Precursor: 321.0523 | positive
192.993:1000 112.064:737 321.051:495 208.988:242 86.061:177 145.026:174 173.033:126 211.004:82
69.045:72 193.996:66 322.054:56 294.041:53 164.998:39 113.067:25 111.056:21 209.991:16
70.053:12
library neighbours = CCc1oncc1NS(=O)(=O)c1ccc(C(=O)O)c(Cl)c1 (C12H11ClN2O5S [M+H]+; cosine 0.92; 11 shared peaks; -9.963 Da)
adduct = [M+H]+
formula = C12H11F3N2O3S
precursor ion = C12H12F3N2O3S+
smiles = Cc1noc(C)c1NS(=O)(=O)c1ccc(C(F)(F)F)cc1
instrument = Bruker timsTOF Pro 2
collision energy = 20 eV
ccs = 166.7
